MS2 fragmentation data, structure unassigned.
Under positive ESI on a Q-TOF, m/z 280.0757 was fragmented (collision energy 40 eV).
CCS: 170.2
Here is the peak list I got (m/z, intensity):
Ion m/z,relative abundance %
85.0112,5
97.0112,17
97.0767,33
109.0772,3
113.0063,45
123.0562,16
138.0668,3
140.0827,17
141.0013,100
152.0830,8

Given [M+H]+, one obtains M = 280.0757 - 1.0073 = 279.0684 Da.
Formula: C12H13N3O3S, +2.4 ppm, RDBE 8 (one of 39 candidates at 10 ppm).
The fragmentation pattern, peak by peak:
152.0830 C7H10N3O+, loss of C5H4O2S
141.0013 C6H5O2S+, loss of C6H9N3O
140.0827 C6H10N3O+, loss of C6H4O2S
123.0562 C6H7N2O+, loss of C6H7NO2S
113.0063 C5H5OS+, loss of C7H9N3O2
97.0767 C5H9N2+, loss of C7H5NO3S
97.0112 C5H5S+, loss of C7H9N3O3
Fragment-to-structure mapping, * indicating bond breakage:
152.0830 *CNC(=O)c1cc(C)nn1C
141.0013 *Cc1ccc(C(=O)O)s1
140.0827 *NC(=O)c1cc(C)nn1C
123.0562 *C(=O)c1cc(C)nn1C
This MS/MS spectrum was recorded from Cc1cc(C(=O)NCc2ccc(C(=O)O)s2)n(C)n1, which has the formula C12H13N3O3S.
